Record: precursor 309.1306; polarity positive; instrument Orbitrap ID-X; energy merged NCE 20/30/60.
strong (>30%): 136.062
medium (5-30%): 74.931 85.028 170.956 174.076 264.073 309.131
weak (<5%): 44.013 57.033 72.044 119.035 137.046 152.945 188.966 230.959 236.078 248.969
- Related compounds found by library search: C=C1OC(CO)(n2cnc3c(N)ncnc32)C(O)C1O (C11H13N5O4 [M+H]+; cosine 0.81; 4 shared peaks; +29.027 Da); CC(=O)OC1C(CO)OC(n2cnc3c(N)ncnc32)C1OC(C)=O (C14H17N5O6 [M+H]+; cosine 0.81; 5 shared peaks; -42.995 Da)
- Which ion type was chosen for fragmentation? [M+H]+
- Formula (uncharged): C12H16N6O4
- Composition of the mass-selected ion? C12H17N6O4+
- Fragment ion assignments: 264.073 C10H10N5O4+, 174.076 C7H12NO4+, 136.062 C5H6N5+, 85.028 C4H5O2+
- Substructure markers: 136.062 = protonated adenine
- Contained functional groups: amide; alcohol; imidazole; pyrimidine
- Chemical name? N-ETHYL-5'-CARBOXAMIDO ADENOSINE
- Translate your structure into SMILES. CCNC(=O)C1OC(n2cnc3c(N)ncnc32)C(O)C1O
